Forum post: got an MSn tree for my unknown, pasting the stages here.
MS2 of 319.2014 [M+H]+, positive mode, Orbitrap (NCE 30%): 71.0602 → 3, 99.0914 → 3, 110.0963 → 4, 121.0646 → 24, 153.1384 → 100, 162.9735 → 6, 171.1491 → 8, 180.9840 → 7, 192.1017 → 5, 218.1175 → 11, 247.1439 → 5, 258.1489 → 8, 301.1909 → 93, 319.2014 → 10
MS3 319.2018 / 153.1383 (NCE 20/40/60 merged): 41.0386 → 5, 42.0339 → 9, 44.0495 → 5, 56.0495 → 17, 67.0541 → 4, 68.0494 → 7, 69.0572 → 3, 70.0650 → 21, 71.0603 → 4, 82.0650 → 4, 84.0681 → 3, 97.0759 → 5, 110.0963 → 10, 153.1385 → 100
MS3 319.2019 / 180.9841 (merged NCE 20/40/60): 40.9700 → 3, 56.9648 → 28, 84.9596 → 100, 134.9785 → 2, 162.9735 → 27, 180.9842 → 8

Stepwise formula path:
C18H27N2O3+, minus C9H10O3 gives C9H17N2+
1. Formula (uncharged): C18H26N2O3
2. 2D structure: COc1ccc(CC(=O)N2CCN(CC(O)C3CC3)CC2)cc1
